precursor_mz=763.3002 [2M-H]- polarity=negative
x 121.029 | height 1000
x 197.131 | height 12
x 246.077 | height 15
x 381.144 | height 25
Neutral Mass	382.1529
Formula	C21H22N2O5
Precursor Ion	C42H43N4O10-
Fragments	121.029 C7H5O2-
Rdbe	12
Smiles	COc1ccccc1N1CC(C(=O)N2CCOc3cc(O)ccc3C2)CC1=O
Instrument	Bruker timsTOF Pro 2
Collision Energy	60 eV
Ccs	267.4
